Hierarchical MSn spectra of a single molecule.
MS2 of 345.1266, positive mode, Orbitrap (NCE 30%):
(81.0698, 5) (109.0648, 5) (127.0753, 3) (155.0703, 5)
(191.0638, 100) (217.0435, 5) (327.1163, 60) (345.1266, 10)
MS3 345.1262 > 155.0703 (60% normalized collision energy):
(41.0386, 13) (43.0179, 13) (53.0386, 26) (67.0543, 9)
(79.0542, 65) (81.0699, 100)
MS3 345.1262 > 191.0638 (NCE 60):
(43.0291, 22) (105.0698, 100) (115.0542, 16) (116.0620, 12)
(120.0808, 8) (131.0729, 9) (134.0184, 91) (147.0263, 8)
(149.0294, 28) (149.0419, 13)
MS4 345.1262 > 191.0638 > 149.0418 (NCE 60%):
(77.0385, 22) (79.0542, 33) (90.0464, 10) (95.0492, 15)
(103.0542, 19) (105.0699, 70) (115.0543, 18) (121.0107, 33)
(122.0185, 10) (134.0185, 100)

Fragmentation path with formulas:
C18H21N2O3S+ -(C10H10N2S)-> C8H11O3+
C18H21N2O3S+ -(C8H10O3)-> C10H11N2S+ -(CH2N2)-> C9H9S+
Give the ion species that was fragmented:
[M+H]+
Based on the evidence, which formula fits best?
C18H20N2O3S
Molecular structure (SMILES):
Cc1ccc(-c2csc(NC(=O)C3CCCCC3C(=O)O)n2)cc1
